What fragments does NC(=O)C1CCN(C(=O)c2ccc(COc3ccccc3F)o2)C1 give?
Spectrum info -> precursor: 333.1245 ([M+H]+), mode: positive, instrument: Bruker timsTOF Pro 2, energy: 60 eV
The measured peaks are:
M/Z: 68.0500, 69.0578, 70.0659, 79.0179, 80.0260, 81.0338, 91.0547, 96.0453, 98.0603, 108.0214, 108.0454, 109.0456, 115.0552, 124.0409, 133.0456, 135.0614, 145.0461, 148.0771, 163.0559, 193.0969
Rel. Int.: 115, 70, 63, 251, 999, 572, 82, 159, 143, 744, 147, 227, 569, 81, 245, 99, 72, 88, 420, 97
assignment: C4H6N+, C4H7N+, C4H8N+, C5H3O+, C5H4O+, C5H5O+, C7H7+, -, C5H8NO+, -, -, C7H6F+, -, -, -, -, C10H6F+, -, C10H8FO+, C10H13N2O2+
Collision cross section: 176.9
